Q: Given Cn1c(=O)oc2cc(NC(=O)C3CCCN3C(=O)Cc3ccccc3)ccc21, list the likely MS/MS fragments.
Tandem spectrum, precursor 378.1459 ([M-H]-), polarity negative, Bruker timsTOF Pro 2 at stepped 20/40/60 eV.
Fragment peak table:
378.1467 4 C21H20N3O4-
260.1046 100 C13H14N3O3-
214.0878 2 C13H12NO2-
175.0147 26 C8H3N2O3-
163.0512 12 C8H7N2O2-
148.0275 22 C7H4N2O2-
